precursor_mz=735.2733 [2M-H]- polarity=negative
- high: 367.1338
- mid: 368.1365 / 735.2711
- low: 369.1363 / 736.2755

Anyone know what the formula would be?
C17H24N2O5S
Parent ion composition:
C34H47N4O10S2-
Instrument:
Bruker timsTOF Pro 2
Which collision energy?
20 eV
Collision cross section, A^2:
260.5
